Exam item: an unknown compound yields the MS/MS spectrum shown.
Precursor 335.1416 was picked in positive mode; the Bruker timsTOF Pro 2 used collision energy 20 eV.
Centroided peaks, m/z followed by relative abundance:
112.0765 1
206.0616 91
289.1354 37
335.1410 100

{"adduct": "[M+H]+", "formula": "C17H19FN2O4", "smiles": "c1cc(F)c(C(=O)N2CCC(C)(C(=O)O)C2)cc1N1CCCC1=O"}
